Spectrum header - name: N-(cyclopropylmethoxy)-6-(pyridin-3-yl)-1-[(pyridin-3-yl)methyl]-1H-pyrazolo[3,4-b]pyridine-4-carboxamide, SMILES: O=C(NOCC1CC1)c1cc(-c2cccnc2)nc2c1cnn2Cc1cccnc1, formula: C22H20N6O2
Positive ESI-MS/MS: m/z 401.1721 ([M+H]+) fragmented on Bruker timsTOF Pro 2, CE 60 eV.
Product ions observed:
ms2 <- data.frame(mz_values = c(287.117, 286.110, 259.098, 93.058, 209.083, 182.071, 92.050, 195.067, 155.060, 313.120, 181.064, 156.067, 180.057, 167.061, 208.075, 79.042),
  intensity_values = c(1.00, 0.91, 0.63, 0.35, 0.28, 0.27, 0.26, 0.18, 0.17, 0.15, 0.14, 0.09, 0.09, 0.09, 0.09, 0.09))
